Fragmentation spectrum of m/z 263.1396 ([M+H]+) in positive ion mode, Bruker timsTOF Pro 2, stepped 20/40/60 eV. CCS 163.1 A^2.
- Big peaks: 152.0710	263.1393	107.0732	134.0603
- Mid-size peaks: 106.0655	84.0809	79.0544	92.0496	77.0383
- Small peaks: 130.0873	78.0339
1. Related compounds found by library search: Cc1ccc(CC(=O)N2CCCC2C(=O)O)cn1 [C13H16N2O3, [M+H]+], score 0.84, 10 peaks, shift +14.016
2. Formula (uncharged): C14H18N2O3
3. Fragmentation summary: 152.0710 C8H10NO2+, 134.0603 C8H8NO+, 107.0732 C7H9N+, 106.0655 C7H8N+, 84.0809 C5H10N+
4. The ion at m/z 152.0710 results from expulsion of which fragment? C6H9NO
5. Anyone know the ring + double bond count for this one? 7
6. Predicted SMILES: Cc1ccc(CC(=O)N2CCCCC2C(=O)O)cn1
